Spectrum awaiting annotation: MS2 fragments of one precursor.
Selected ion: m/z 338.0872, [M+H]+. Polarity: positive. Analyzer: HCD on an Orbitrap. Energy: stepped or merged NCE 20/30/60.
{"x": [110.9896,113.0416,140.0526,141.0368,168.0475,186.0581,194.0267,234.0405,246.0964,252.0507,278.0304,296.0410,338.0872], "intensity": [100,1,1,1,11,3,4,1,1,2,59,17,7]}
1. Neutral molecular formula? C16H19NO3S2
2. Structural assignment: CCc1c(C)sc(NC(=O)c2cccs2)c1C(=O)OC(C)C
